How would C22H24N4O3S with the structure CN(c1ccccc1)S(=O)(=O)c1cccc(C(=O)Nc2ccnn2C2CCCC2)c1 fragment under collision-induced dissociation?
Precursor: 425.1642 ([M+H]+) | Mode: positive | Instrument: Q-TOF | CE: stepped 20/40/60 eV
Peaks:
77.039	2	C6H5+
106.065	32	C7H8N+
107.073	100	C7H9N+
167.074	2
169.064	8
182.097	4
187.074	9
210.092	3
275.130	5
293.140	3
357.102	26	C17H17N4O3S+
359.102	2
425.166	28	C22H25N4O3S+
